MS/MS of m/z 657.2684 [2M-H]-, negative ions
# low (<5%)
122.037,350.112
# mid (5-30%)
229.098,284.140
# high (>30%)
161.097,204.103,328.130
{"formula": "C17H19N3O4", "precursor_ion": "C34H37N6O8-", "fragments": "328.130 C17H18N3O4-, 284.140 C16H18N3O2-, 204.103 C12H14NO2-, 161.097 C11H13O-, 122.037 C5H4N3O-", "rdbe": "10", "smiles": "O=C(O)Cn1ccc(NC(=O)C2(c3ccccc3)CCOCC2)n1", "instrument": "Bruker timsTOF Pro 2", "collision_energy": "60 eV", "ccs": "250.6"}
